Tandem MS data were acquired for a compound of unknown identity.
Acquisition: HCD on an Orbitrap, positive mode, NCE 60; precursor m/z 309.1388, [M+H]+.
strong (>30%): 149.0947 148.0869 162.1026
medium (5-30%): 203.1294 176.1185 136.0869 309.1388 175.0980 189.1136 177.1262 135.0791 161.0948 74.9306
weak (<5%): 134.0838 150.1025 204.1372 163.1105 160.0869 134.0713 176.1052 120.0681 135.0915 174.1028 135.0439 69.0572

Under [M+H]+, neutral M equals 309.1388 - 1.0073 = 308.1315 Da.
Taking C14H20N4O2S from the 17 candidates at 5 ppm (+2.7 ppm error, RDBE 7).
Given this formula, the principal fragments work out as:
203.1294 C11H15N4+, loss of C3H6O2S
189.1136 C10H13N4+, loss of C4H8O2S
177.1262 C10H15N3+, loss of C4H6NO2S
176.1185 C10H14N3+, loss of C4H7NO2S
175.0980 C9H11N4+, loss of C5H10O2S
162.1026 C9H12N3+, loss of C5H9NO2S
149.0947 C8H11N3+, loss of C6H10NO2S
148.0869 C8H10N3+, loss of C6H11NO2S
136.0869 C7H10N3+, loss of C7H11NO2S
Pretty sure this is O=S(=O)(C1CC1)N1CCN(c2ncnc3c2CCC3)CC1 - formula checks out as C14H20N4O2S.
